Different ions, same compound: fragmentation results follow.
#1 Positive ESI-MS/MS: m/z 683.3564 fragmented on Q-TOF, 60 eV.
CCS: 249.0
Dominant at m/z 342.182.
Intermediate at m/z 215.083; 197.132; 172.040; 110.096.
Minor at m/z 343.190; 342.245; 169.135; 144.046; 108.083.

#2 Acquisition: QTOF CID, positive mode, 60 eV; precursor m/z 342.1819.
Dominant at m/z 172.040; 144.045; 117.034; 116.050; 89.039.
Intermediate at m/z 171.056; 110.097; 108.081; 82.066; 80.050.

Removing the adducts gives 341.1746 from 683.3564 as [2M+H]+; 341.1746 from 342.1819 as [M+H]+.
Neutral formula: C19H23N3O3. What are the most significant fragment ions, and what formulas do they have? from the [M+H]+ precursor, 172.040 C10H6NO2+; 171.056 C10H7N2O+; 144.045 C9H6NO+; 116.050 C8H6N+; 110.097 C7H12N+. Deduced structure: C12CN(CC)CCC1OCCN2C(=O)c1ocnc1-c1ccccc1.
